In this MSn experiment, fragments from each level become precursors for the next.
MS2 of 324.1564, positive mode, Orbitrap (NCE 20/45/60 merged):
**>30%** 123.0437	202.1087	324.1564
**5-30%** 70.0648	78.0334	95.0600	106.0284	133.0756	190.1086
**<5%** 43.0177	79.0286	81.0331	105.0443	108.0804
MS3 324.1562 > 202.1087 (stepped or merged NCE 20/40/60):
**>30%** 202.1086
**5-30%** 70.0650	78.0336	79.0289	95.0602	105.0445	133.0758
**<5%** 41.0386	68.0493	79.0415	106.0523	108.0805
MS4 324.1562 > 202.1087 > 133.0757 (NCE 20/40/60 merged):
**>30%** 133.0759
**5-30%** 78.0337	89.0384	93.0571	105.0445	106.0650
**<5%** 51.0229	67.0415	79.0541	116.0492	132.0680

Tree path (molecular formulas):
C16H18N7O+ -(C6H6N2O)-> C10H12N5+
Question: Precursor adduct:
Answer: [M+H]+
Question: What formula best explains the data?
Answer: C16H17N7O
Question: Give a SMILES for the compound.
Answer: O=C(NCc1nnc2ccc(N3CCCC3)nn12)c1ccncc1
